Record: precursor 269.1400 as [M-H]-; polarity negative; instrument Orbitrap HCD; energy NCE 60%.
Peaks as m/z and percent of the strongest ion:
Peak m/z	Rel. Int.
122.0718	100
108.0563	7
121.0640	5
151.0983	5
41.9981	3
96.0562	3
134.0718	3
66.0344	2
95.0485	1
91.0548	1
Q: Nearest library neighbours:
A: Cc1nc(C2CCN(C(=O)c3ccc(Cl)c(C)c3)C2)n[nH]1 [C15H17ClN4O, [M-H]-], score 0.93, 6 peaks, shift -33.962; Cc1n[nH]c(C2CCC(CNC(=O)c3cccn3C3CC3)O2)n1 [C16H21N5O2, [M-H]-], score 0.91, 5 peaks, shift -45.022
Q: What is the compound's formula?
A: C15H18N4O
Q: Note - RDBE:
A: 9
Q: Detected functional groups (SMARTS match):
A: amide; benzene ring; pyrrolidine
Q: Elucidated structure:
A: C(=O)(c1ccccc1C)N1CCC(c2n[nH]c(C)n2)C1
